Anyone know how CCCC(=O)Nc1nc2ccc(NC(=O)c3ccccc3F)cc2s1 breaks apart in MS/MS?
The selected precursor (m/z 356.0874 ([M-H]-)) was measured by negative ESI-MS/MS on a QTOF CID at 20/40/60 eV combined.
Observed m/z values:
strong (>30%): 259.0350 286.0466 356.0881
medium (5-30%): 136.0101 164.0051 239.0282
weak (<5%): 190.0082 206.0490 212.0170 233.0608 266.0394
Collision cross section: 191.0
